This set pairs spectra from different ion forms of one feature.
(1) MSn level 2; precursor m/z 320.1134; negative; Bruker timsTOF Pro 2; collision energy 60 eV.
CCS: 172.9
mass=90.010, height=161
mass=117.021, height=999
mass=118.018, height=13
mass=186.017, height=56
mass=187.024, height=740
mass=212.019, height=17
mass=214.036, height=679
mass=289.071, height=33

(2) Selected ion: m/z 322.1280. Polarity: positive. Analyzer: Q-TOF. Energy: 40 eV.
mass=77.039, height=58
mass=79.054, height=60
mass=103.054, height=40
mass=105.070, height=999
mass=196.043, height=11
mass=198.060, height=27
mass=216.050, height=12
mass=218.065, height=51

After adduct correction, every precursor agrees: 321.1207 from 320.1134 as [M-H]-, 321.1207 from 322.1280 as [M+H]+.
1. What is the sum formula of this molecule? C15H14F3N5
2. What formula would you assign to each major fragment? from the [M-H]- precursor, 289.071 C14H8F3N4-, 214.036 C7H3F3N5-, 187.024 C6H2F3N4-, 117.021 C5HN4-
3. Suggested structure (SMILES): Cc1ccc(CN(C)c2nc(C(F)(F)F)nc3[nH]cnc23)cc1
